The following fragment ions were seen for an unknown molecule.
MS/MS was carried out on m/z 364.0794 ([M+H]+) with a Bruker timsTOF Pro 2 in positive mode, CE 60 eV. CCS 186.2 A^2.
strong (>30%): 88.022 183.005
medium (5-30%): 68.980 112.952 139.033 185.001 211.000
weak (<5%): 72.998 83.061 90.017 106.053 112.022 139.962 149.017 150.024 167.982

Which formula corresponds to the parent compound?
C16H17N3O3S2
Can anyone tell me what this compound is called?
N-(2,5-dimethoxyphenyl)-2-(dimethylamino)thieno[2,3-d][1,3]thiazole-5-carboxamide
Any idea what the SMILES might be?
COc1ccc(OC)c(NC(=O)c2cc3sc(N(C)C)nc3s2)c1
